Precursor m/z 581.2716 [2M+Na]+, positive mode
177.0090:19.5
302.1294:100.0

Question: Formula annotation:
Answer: C14H21N3OS
Question: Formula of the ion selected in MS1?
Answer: C28H42N6NaO2S2+
Question: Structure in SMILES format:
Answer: n1ccsc1C(C)NC(=O)N1CCC2(CCC2)CC1
Question: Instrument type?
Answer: Bruker timsTOF Pro 2
Question: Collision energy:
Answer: 60 eV
Question: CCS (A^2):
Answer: 248.6
